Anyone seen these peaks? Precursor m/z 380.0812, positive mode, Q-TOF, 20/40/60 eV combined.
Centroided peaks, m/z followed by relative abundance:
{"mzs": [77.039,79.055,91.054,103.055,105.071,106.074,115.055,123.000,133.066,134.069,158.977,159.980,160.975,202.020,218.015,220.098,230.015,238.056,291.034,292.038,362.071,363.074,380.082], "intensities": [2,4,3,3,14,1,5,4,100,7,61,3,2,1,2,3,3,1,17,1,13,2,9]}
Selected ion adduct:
[M+H]+
MONOISOTOPIC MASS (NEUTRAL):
379.0742
Give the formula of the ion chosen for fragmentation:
C19H20Cl2NO3+
Which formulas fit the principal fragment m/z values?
362.071 C19H18Cl2NO2+; 158.977 C7H5Cl2+; 133.066 C9H9O+; 115.055 C9H7+; 105.071 C8H9+
Which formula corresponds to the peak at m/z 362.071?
C19H18Cl2NO2+
From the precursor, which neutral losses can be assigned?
H2O (water) to 362.071
Are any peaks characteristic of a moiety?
91.054 = benzyl/tropylium
Which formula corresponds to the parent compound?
C19H19Cl2NO3
Calculate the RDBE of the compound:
10
What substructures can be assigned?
amide, alcohol, benzene ring, aryl chloride
Structural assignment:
O=C(C1OCCc2ccccc21)N(CCO)Cc1ccc(Cl)c(Cl)c1
